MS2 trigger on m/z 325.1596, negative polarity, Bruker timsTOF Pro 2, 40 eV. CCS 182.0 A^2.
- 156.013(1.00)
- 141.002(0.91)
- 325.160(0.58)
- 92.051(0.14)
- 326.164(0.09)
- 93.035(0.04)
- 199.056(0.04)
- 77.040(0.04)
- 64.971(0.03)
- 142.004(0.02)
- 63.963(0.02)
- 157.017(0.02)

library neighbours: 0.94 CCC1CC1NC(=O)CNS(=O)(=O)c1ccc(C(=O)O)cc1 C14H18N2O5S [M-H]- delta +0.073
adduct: [M-H]-
neutral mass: 326.1664
candidate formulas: C16H26N2O3S (+1.4 ppm), C9H20F6N6 (+4.6 ppm), C13H24F2N2O5 (+4.7 ppm), C12H26N2O8 (-6.3 ppm); 38 CHNOPSFCl formulas within 10 ppm
formula: C16H26N2O3S
precursor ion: C16H25N2O3S-
smiles: O=S(=O)(NCCNC1CC(C)(C)OC1(C)C)c1ccccc1
